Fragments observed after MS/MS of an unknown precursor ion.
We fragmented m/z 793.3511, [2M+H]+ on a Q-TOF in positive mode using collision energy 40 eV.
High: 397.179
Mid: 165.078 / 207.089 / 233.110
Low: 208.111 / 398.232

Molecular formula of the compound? C20H21FN6O2
SMILES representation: Cc1nn(-c2ccccc2F)c(C)c1C1COCCN1C(=O)c1nccnc1N
